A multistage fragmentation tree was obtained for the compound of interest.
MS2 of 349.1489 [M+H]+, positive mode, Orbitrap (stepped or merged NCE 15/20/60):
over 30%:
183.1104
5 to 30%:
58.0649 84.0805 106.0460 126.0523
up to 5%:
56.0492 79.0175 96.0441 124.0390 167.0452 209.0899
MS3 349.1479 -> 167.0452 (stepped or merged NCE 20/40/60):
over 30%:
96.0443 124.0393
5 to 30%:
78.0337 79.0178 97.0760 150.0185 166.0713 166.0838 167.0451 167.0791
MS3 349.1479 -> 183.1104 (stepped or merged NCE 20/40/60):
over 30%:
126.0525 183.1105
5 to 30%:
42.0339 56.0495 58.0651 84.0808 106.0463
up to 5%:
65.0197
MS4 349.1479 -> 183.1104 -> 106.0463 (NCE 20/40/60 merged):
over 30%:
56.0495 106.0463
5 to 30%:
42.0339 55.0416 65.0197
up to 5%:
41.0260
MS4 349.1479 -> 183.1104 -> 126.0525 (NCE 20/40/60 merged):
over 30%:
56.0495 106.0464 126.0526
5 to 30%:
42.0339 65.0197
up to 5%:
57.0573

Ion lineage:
C14H20F3N4O3+ -(C7H13F3N2)-> C7H7N2O3+
C14H20F3N4O3+ -(C7H6N2O3)-> C7H14F3N2+ -(C3H8FN)-> C4H6F2N+
C14H20F3N4O3+ -(C7H6N2O3)-> C7H14F3N2+ -(C3H7N)-> C4H7F3N+
Question: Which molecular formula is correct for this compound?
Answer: C14H19F3N4O3
Question: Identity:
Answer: N-[(5-carbamoylfuran-2-yl)methyl]-3-methyl-4-(2,2,2-trifluoroethyl)piperazine-1-carboxamide
Question: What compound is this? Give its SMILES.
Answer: CC1CN(C(=O)NCc2ccc(C(N)=O)o2)CCN1CC(F)(F)F
